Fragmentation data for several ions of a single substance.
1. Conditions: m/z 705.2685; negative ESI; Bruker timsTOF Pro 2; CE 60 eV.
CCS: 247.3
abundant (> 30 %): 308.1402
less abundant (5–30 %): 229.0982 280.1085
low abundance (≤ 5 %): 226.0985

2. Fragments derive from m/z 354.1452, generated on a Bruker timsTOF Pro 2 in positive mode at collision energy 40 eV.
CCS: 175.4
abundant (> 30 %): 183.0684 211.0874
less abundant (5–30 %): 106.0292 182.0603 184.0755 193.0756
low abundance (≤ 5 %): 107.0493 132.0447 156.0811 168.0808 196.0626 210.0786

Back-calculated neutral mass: 353.1379 from 705.2685 as [2M-H]-; 353.1379 from 354.1452 as [M+H]+.
Molecular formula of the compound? C19H19N3O4. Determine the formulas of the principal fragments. from the [M+H]+ precursor, 211.0874 C13H11N2O+, 184.0755 C12H10NO+, 183.0684 C12H9NO+, 182.0603 C12H8NO+, 106.0292 C6H4NO+. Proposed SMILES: O=C(Nc1cccc(CNC(=O)C2(C(=O)O)CCC2)c1)c1ccncc1.
